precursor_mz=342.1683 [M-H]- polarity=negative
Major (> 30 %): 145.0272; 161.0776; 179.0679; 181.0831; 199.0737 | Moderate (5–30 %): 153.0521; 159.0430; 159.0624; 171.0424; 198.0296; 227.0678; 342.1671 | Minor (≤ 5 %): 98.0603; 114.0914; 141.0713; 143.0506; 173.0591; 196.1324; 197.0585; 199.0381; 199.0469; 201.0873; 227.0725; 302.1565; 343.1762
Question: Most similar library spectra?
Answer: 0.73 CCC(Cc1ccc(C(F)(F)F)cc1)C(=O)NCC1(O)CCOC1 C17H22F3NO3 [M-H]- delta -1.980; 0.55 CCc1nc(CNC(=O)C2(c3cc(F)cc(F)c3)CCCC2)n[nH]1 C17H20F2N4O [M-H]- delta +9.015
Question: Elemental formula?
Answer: C18H24F3NO2
Question: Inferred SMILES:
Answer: c1(CC(CC)C(=O)NCC2CCCOC2)ccc(C(F)(F)F)cc1
Question: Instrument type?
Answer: Bruker timsTOF Pro 2
Question: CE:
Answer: 40 eV
Question: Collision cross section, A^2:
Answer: 181.9
